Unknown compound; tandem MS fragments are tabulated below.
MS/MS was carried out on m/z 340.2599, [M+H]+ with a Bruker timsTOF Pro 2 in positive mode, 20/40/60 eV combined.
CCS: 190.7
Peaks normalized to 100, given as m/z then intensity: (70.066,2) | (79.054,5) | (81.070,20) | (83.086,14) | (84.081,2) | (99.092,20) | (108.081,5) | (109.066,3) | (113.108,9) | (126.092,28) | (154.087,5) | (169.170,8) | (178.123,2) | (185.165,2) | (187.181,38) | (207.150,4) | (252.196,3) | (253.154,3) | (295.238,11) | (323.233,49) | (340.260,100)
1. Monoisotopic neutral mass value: 339.2522
2. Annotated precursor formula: C18H34N3O3+
3. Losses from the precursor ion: H3N (ammonia) to 323.233
4. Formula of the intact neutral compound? C18H33N3O3
5. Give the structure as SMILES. CC(C)(C)C(O)CN1CCN(C(=O)C2CCC(C(N)=O)CC2)CC1
